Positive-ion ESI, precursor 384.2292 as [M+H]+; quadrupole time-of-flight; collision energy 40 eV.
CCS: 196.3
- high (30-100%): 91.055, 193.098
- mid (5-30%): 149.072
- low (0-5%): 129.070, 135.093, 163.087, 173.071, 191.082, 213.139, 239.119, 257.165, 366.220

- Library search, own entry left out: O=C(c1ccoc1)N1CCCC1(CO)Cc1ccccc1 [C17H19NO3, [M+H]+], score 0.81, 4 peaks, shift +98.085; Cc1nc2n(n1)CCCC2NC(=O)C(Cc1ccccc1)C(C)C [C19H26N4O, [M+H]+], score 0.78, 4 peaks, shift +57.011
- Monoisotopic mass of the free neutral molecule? 383.2209
- Provide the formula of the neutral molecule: C22H29N3O3
- Annotate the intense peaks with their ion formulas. 193.098 C10H13N2O2+, 191.082 C10H11N2O2+, 149.072 C8H9N2O+, 91.055 C7H7+
- Precursor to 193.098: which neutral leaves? C12H17NO
- Suggested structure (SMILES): CC1Cc2c(C(=O)N(Cc3ccccc3)CC3(CO)CC3)nn(C)c2C(C)O1
